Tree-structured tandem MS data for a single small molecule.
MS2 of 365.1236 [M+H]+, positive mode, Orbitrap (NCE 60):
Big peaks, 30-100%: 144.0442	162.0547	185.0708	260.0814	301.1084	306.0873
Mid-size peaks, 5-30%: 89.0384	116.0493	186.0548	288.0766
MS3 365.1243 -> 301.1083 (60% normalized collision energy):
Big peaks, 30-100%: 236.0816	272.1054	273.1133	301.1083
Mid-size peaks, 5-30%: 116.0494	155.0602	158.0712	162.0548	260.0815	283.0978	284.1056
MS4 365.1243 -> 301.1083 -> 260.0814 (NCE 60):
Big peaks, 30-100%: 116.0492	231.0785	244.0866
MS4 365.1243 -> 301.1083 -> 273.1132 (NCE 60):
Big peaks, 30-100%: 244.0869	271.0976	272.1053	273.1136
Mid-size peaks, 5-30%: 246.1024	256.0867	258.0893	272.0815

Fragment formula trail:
C19H17N4O4+ -(CH4O3)-> C18H13N4O+ -(C2H3N)-> C16H10N3O+
C19H17N4O4+ -(CH4O3)-> C18H13N4O+ -(CO)-> C17H13N4+
Formula: C19H16N4O4
Smiles: Cc1cc(Nc2ccccc2C(=O)O)nc(Nc2cccc(C(=O)O)c2)n1
